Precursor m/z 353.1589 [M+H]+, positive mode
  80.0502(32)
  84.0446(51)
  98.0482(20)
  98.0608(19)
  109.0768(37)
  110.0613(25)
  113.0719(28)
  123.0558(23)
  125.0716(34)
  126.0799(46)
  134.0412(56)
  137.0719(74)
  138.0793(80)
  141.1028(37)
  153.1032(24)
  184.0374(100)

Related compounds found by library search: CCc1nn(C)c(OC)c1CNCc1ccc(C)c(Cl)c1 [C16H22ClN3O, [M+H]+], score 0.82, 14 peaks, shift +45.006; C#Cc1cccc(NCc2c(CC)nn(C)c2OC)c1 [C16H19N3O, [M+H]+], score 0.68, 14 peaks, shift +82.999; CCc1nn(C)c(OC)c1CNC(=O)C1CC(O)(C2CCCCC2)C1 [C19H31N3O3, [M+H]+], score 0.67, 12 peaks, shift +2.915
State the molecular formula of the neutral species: C17H19F3N4O
MS2 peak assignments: 184.0374 C9H5F3N+; 141.1028 C7H13N2O+; 138.0793 C7H10N2O+; 137.0719 C7H9N2O+; 126.0799 C6H10N2O+
So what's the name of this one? 4-({[(3-ethyl-5-methoxy-1-methyl-1H-pyrazol-4-yl)methyl]amino}methyl)-3-(trifluoromethyl)benzonitrile
What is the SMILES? CCc1nn(C)c(OC)c1CNCc1ccc(C#N)cc1C(F)(F)F
Instrument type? Bruker timsTOF Pro 2
Which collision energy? 60 eV
Collision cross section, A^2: 180.9
